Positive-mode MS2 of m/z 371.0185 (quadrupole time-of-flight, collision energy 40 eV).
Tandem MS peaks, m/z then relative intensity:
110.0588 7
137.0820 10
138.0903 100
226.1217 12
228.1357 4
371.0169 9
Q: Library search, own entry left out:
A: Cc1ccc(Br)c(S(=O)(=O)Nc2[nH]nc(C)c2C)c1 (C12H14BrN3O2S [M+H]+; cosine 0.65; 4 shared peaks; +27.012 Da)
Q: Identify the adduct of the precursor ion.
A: [M+H]+
Q: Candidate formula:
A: C13H15BrN4O2S
Q: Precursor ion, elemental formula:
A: C13H16BrN4O2S+
Q: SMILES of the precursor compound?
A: Cc1cccc(S(=O)(=O)Nc2nc3n(n2)CCCC3)c1Br
